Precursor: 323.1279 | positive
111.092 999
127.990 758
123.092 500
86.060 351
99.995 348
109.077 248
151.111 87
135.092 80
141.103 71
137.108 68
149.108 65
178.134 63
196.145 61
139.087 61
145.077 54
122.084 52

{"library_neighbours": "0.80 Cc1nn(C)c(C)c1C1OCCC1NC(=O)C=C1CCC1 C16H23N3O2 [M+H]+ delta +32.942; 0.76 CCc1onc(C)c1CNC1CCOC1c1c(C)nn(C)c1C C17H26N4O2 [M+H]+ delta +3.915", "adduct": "[M+H]+", "neutral_mass": "322.1197", "formula": "C15H19ClN4O2", "groups": "amide; pyrazole; aryl chloride", "smiles": "Cc1nn(C)c(C)c1C1OCCC1NC(=O)c1cc(Cl)c[nH]1", "name": "4-chloro-N-[(2R,3S)-2-(1,3,5-trimethyl-1H-pyrazol-4-yl)oxolan-3-yl]-1H-pyrrole-2-carboxamide", "instrument": "Bruker timsTOF Pro 2", "collision_energy": "60 eV", "ccs": "178.3"}
